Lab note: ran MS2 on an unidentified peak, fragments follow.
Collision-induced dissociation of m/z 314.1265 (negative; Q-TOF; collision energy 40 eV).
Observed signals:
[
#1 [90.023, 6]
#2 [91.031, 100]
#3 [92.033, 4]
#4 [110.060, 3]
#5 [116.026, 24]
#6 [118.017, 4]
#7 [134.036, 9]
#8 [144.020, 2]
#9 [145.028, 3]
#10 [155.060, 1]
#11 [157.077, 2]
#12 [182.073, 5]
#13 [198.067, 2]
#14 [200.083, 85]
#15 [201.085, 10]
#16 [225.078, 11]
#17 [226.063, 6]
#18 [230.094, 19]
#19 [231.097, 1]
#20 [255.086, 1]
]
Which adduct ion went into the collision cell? [M-H]-. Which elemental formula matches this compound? C15H17N5O3. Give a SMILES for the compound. Cc1noc(C(NC(=O)c2cc(C#N)c[nH]2)C2CCOCC2)n1.
